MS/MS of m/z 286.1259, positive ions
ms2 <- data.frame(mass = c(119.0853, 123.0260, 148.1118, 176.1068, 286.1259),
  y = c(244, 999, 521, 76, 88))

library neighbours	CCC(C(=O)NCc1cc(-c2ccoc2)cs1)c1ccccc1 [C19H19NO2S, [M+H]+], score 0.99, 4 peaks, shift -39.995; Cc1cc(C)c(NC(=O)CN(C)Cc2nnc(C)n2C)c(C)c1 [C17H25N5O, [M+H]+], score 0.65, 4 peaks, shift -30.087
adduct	[M+H-H2O]+
formula	C17H21NO2S
fragments	176.1068 C11H14NO+, 148.1118 C10H14N+, 123.0260 C7H7S+, 119.0853 C9H11+
rdbe	8
smiles	CCC(C(=O)NCCC(O)c1cccs1)c1ccccc1
instrument	Orbitrap ID-X
collision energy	NCE 15
